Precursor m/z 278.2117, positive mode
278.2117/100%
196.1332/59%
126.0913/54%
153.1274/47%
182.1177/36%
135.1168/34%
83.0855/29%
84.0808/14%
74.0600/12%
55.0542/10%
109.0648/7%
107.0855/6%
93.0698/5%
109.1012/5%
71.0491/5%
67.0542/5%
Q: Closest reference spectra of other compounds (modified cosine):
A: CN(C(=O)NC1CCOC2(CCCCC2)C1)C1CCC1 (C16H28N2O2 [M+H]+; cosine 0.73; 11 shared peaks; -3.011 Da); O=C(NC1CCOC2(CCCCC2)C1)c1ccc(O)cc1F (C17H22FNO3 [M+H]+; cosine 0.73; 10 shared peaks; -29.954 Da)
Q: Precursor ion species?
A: [M+H-H2O]+
Q: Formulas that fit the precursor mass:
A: C17H29NO3 (+0.8 ppm), C10H29N7OS (-1.5 ppm), C15H31F2NS (+1.6 ppm), C14H30FNO4 (-3.0 ppm), C11H30N5O2P (+4.3 ppm); 6 CHNOPSFCl formulas within 5 ppm
Q: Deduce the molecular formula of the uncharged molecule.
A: C17H29NO3
Q: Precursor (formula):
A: C17H28NO2+
Q: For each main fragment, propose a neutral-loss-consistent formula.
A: 196.1332 C11H18NO2+; 153.1274 C10H17O+; 126.0913 C7H12NO+
Q: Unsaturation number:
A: 4
Q: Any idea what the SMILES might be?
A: CC(O)(CC(=O)NC1CCOC2(CCCCC2)C1)C1CC1
Q: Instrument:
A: Orbitrap ID-X
Q: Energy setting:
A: 20% (normalized)
